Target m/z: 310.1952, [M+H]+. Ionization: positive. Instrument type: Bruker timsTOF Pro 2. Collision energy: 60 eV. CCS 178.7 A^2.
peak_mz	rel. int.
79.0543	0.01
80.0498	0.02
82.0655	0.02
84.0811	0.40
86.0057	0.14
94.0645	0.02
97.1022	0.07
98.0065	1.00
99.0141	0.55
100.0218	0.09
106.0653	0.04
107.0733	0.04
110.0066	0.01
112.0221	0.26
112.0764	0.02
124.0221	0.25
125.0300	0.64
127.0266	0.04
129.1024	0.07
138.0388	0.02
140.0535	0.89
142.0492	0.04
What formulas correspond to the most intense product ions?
140.0535 C7H10NS+; 125.0300 C6H7NS+; 84.0811 C5H10N+
Fragment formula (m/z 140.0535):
C7H10NS+
Identify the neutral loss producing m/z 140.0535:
C9H18N2O
Which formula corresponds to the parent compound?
C16H27N3OS
Sum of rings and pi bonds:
5
Write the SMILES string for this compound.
CCC(C)(NCC(=O)NC1CCCCC1C)c1nccs1
Any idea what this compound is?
N-(2-methylcyclohexyl)-2-{[2-(1,3-thiazol-2-yl)butan-2-yl]amino}acetamide
